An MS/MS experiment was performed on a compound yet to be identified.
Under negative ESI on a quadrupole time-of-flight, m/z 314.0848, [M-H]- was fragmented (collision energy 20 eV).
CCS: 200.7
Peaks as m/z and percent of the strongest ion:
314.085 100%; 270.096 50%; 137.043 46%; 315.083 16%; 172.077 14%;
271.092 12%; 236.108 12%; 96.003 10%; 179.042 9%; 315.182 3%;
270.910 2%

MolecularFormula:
C17H17NO3S
Which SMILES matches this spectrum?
C1(C(=O)NCc2cccc(C(=O)O)c2)CC1c1ccc(C)s1
Known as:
3-({[2-(5-methylthiophen-2-yl)cyclopropyl]formamido}methyl)benzoic acid
